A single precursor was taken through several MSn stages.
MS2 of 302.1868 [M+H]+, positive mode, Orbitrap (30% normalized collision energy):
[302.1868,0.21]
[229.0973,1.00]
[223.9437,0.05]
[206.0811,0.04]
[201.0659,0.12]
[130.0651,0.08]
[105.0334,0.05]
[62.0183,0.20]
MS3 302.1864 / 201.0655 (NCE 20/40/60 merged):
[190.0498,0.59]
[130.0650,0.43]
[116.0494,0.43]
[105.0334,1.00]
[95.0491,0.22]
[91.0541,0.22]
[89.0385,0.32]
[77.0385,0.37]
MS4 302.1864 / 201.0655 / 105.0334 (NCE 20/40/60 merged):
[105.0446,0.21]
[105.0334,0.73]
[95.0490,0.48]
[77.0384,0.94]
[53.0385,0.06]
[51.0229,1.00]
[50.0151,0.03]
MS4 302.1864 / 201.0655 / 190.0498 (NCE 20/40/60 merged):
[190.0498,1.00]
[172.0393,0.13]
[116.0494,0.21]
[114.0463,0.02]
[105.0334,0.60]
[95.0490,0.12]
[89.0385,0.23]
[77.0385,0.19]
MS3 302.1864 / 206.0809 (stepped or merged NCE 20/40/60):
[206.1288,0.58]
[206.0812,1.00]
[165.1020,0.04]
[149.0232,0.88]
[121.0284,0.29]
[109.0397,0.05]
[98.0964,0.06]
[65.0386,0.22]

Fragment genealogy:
C17H24N3O2+, minus C6H15N gives C11H9N2O2+
FORMULA: C17H23N3O2
SMILES: CCN(CC)CCCNC(=O)c1cc(-c2ccccc2)on1
NAME: N-[3-(diethylamino)propyl]-5-phenyl-3-isoxazolecarboxamide
